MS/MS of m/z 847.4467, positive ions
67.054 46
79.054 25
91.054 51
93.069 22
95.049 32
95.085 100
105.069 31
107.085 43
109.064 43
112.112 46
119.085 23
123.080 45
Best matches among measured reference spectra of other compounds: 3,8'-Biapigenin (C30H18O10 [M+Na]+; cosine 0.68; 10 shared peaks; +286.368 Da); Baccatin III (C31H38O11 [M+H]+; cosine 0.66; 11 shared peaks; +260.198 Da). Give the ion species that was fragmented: [M+H]+. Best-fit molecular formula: C46H62N4O11. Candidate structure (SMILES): COC1C=COC2(C)Oc3c(C)c(O)c4c(c3C2=O)C2=NC3(CCN(CC(C)C)CC3)NC2=C(NC(=O)C(C)=CC=CC(C)C(O)C(C)C(O)C(C)C(OC(C)=O)C1C)C4=O. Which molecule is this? Rifabutin. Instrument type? Orbitrap ID-X. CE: 60% (normalized).
